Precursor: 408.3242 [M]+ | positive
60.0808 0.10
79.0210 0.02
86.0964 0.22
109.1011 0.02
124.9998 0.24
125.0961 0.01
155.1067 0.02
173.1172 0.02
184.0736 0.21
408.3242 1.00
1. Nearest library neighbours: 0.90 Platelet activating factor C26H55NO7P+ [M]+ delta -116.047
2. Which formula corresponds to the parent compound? C21H47NO4P+
3. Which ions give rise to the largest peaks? 184.0736 C5H15NO4P+; 124.9998 C2H6O4P+; 86.0964 C5H12N+
4. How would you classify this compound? Organic nitrogen compounds > Organonitrogen compounds > Quaternary ammonium salts
5. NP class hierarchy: Fatty acids > Glycerophospholipids > Glycerophosphocholines
6. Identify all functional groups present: quaternary ammonium; phosphate; long alkyl chain
7. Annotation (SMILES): CCCCCCCCCCCCCCCCOP(=O)(O)OCC[N+](C)(C)C
8. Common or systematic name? Miltefosine
9. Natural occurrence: Xenorhabdus nematophila, Carica papaya
10. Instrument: Orbitrap ID-X
11. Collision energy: 20% (normalized)
